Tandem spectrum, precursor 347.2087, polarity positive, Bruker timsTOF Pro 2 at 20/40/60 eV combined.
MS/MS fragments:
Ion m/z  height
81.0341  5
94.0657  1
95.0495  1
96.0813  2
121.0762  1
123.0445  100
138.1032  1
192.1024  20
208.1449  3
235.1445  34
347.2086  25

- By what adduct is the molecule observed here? [M+H]+
- MolecularFormula: C18H26N4O3
- Anyone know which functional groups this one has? amide, tertiary amine, piperidine, furan
- Putative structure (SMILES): Cc1cc(C(=O)NC2CCN(Cc3noc(C(C)C)n3)CC2)c(C)o1
